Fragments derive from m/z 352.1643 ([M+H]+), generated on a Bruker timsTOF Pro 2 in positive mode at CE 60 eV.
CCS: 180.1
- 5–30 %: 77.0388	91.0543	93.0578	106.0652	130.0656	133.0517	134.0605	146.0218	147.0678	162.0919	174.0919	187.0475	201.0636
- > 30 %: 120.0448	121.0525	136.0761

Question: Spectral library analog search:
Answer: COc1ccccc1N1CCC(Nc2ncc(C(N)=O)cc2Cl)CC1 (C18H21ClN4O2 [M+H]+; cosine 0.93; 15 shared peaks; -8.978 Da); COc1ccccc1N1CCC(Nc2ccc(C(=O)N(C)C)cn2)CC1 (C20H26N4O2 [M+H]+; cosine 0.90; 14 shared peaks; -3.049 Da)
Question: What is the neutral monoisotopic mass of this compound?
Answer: 351.1558
Question: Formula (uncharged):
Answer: C18H20F3N3O
Question: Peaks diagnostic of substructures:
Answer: 77.0388 = phenyl
Question: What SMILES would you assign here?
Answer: COc1ccccc1N1CCC(Nc2cc(C(F)(F)F)ccn2)CC1
Question: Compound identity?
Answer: N-[1-(2-methoxyphenyl)piperidin-4-yl]-4-(trifluoromethyl)pyridin-2-amine
